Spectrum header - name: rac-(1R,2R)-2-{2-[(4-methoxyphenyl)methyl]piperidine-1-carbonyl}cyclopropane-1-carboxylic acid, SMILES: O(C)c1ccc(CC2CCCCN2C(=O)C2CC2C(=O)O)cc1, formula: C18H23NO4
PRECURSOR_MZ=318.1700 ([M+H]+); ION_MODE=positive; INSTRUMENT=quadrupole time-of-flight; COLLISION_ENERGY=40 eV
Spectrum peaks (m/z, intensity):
> 30 %: m/z 121.065 [C8H9O+]
5–30 %: m/z 113.024 [C5H5O3+] 147.081 [C10H11O+] 81.070 [C6H9+] 91.054 [C7H7+]
≤ 5 %: m/z 206.155 [C13H20NO+] 84.081 [C5H10N+] 161.096 [C11H13O+] 135.081 [C9H11O+] 98.097 [C6H12N+] 189.128 [C13H17O+]
CCS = 169.6
